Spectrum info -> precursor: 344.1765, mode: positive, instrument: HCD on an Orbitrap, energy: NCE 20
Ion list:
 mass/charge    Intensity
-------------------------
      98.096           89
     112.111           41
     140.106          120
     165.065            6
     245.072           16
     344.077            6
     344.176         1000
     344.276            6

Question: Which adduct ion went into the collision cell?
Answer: [M+H]+
Question: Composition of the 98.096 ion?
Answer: C6H12N+
Question: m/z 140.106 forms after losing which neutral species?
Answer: C11H9FN2O
Question: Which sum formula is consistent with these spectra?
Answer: C19H22FN3O2
Question: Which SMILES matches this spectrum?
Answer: Cc1cc(OCC(=O)N2CCC(C)CC2)nc(-c2ccc(F)cc2)n1
Question: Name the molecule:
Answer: 2-{[2-(4-FLUOROPHENYL)-6-METHYLPYRIMIDIN-4-YL]OXY}-1-(4-METHYLPIPERIDIN-1-YL)ETHAN-1-ONE
